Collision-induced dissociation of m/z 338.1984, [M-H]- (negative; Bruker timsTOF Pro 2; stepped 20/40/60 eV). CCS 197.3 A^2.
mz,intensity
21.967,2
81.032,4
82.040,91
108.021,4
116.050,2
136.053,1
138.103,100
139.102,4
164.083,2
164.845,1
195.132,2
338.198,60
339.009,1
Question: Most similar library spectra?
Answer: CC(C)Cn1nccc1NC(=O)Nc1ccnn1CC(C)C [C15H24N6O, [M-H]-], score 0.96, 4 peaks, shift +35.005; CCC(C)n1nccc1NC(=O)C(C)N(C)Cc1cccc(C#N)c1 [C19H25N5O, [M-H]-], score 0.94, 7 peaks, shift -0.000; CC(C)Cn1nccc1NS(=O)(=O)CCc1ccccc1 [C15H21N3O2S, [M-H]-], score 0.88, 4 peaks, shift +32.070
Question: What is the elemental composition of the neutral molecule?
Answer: C19H25N5O
Question: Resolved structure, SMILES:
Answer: CCC(C)n1nccc1NC(=O)C(C)N(C)Cc1ccc(C#N)cc1
